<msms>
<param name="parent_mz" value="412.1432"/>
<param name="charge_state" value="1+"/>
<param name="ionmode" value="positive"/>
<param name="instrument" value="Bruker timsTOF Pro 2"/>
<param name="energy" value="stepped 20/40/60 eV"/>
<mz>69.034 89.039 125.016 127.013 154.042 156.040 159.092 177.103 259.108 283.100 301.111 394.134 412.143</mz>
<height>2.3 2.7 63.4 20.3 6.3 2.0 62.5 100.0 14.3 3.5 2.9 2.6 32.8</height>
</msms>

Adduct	[M+H]+
Neutral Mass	411.1350
Diagnostic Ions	125.016 = chlorobenzyl
Formula	C22H22ClN3O3
Smiles	O=C(Nc1ccccc1N1CCCC1=O)C1CC(=O)N(Cc2ccccc2Cl)C1
Name	1-[(2-chlorophenyl)methyl]-5-oxo-N-[2-(2-oxopyrrolidin-1-yl)phenyl]pyrrolidine-3-carboxamide
